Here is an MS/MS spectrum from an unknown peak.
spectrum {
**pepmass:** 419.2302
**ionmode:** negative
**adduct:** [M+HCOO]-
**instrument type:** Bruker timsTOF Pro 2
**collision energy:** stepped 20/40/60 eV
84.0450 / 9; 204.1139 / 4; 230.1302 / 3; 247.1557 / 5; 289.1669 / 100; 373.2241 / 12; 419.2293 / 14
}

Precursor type [M+HCOO]-; M(neutral) = 419.2302 - 44.9982 = 374.2320 Da.
Of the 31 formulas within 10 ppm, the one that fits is C20H30N4O3 (+0.6 ppm, RDBE 8).
MS2 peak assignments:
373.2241 C20H29N4O3-, loss of formic acid from the adduct (CH2O2)
289.1669 C15H21N4O2-, loss of C6H10O3
230.1302 C13H16N3O-, loss of C8H15NO4
204.1139 C11H14N3O-, loss of C10H17NO4
84.0450 C4H6NO-, loss of C17H25N3O4
Structural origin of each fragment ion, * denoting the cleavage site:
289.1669 *CC(=O)N1CC(CNC(=O)C2CC2)C(c2cncn2C)C1
230.1302 *CC(CNC(=O)C1CC1)C(C*)c1cncn1C
84.0450 *NC(=O)C1CC1
Everything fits Cn1cncc1C1CN(C(=O)CC2(O)CCCC2)CC1CNC(=O)C1CC1, a C20H30N4O3 molecule.
